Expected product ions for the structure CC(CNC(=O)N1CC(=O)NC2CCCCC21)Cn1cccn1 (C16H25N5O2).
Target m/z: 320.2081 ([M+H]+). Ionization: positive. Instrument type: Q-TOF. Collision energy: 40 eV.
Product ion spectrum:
#质荷比 | 相对强度
98.0968 | 14
101.0348 | 8
123.0919 | 88
127.1234 | 20
155.1185 | 24
166.0978 | 100
181.0976 | 17
252.1712 | 11
